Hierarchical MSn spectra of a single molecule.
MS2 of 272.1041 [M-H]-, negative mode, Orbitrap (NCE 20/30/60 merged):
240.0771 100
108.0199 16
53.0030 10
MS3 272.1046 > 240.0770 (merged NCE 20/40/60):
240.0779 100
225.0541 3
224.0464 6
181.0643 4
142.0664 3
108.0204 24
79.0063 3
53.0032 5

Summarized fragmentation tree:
C14H14N3O3- -(CH4O)-> C13H10N3O2-
1. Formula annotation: C14H15N3O3
2. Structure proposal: O=C(Nc1cn[nH]c1C(=O)OC)C(C)c1ccccc1
